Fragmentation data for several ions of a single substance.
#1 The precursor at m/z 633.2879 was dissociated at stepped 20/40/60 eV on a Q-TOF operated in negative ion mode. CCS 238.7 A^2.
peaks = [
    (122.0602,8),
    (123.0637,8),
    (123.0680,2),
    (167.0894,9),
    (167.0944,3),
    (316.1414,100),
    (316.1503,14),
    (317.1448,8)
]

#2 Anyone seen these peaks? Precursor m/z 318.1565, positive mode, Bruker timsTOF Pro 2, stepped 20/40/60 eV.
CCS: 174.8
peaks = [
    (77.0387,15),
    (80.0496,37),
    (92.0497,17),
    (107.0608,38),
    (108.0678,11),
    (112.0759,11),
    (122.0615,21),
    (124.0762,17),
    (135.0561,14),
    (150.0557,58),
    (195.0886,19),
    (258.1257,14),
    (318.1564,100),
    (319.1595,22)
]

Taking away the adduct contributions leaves 317.1476 from 633.2879 as [2M-H]-, 317.1492 from 318.1565 as [M+H]+.
1. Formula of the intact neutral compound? C15H19N5O3
2. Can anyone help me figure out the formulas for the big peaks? from the [2M-H]- precursor, 316.1414 C15H18N5O3-; 122.0602 C7H8NO-
3. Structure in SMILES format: COC1CN(C(=O)c2noc3c2CCCC3)CC1c1c[nH]nn1
4. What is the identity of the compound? 3-[(3S,4S)-3-methoxy-4-(1H-1,2,3-triazol-4-yl)pyrrolidine-1-carbonyl]-4,5,6,7-tetrahydro-1,2-benzoxazole
